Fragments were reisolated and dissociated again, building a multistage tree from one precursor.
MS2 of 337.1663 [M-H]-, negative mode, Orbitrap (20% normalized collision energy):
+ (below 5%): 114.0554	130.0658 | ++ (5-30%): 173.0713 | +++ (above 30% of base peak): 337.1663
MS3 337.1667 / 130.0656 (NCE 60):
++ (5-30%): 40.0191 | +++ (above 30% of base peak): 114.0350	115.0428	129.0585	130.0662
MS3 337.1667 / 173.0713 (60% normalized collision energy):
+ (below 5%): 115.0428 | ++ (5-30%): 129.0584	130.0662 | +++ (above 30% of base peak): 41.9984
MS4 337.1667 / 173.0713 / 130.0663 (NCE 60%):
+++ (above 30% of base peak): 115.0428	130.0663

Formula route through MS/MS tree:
C19H21N4O2-, minus C10H13N3O2 gives C9H8N-
C19H21N4O2-, minus C9H12N2O gives C10H9N2O-, minus CHNO gives C9H8N-
formula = C19H22N4O2
smiles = Cc1ccc2[nH]c(C(=O)NC3CCCc4c3cnn4CCO)cc2c1
